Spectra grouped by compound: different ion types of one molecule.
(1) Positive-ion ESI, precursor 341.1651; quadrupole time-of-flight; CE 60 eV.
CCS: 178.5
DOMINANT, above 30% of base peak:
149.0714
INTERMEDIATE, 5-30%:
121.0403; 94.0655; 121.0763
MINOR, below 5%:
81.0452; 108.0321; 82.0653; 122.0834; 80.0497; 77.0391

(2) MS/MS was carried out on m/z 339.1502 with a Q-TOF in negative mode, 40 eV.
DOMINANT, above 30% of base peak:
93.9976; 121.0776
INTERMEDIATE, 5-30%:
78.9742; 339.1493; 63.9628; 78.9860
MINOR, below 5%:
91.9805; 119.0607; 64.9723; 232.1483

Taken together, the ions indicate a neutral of 340.1578 from 341.1651 as [M+H]+; 340.1575 from 339.1502 as [M-H]-.
Formula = C15H24N4O3S
Fragments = from the [M-H]- precursor, 121.0776 C7H9N2-; 93.9976 CH4NO2S-; 78.9860 CH3O2S-; 78.9742 HNO2S-; 63.9628 O2S-
Smiles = N(CC1CCN(C(=O)c2cnn3c2CCCC3)CC1)S(C)(=O)=O
